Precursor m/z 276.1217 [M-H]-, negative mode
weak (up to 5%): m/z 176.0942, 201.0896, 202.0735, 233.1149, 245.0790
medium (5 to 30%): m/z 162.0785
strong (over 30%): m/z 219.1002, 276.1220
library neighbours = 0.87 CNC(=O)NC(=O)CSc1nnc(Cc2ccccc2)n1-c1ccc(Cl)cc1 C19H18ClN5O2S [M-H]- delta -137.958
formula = C11H15N7O2
smiles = CNC(=O)NC(=O)Cn1cnc2c(N(C)C)ncnc21
instrument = Bruker timsTOF Pro 2
collision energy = 20 eV
ccs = 169.2
